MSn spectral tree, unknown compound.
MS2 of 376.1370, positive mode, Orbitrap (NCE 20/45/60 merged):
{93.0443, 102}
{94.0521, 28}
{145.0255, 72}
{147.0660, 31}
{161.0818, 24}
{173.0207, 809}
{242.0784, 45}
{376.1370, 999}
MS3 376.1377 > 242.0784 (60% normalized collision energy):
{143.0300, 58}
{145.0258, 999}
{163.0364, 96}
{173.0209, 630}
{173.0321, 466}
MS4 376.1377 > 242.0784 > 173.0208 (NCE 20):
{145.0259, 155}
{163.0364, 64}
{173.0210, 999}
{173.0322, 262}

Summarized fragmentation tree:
C18H17F3N5O+ -(C6H6N4)-> C12H11F3NO+ -(C4H7N)-> C8H4F3O+
ADDUCT	[M+H]+
FORMULA	C18H16F3N5O
SMILES	O=C(c1ccc(C(F)(F)F)cc1)N1CCN(c2nnc3ccccn23)CC1
NAME	1-{[1,2,4]TRIAZOLO[4,3-A]PYRIDIN-3-YL}-4-[4-(TRIFLUOROMETHYL)BENZOYL]PIPERAZINE
